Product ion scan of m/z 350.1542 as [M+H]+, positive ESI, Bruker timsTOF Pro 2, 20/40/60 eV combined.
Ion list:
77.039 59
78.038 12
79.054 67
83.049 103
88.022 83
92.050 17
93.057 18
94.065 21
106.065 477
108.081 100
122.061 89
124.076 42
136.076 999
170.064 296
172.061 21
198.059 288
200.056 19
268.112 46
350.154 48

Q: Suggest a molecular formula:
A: C17H23N3O3S
Q: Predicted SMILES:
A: C1CCC1C(=O)N1CSCC1C(=O)NCc1ccc(C)nc1OC
